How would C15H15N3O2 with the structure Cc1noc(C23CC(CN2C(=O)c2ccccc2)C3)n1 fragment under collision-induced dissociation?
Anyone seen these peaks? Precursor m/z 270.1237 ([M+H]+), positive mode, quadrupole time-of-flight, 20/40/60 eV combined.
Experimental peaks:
strong (>30%): 105.0338 [C7H5O+] 77.0386 [C6H5+]
medium (5-30%): 270.1242 [C15H16N3O2+] 149.0715 [C8H9N2O+]
CCS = 158.0
